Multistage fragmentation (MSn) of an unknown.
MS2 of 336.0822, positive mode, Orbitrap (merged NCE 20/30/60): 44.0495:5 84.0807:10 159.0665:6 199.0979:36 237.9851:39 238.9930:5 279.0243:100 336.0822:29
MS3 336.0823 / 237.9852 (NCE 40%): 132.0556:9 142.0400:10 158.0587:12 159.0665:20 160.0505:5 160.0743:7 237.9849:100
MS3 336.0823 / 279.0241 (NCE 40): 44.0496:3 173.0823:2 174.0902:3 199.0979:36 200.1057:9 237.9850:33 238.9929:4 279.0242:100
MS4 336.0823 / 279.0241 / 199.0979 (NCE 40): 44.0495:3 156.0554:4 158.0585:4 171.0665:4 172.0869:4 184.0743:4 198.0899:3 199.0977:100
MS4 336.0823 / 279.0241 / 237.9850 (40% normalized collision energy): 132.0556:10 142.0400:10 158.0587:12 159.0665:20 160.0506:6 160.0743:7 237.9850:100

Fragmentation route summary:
C14H19BrN5+, minus C6H12N gives C8H7BrN4+
C14H19BrN5+, minus C3H7N gives C11H12BrN4+, minus BrH gives C11H11N4+
C14H19BrN5+, minus C3H7N gives C11H12BrN4+, minus C3H5 gives C8H7BrN4+
Adduct: [M+H]+
Formula: C14H18BrN5
Smiles: CN1CCN(c2ncnc3c2c(Br)cn3C2CC2)CC1
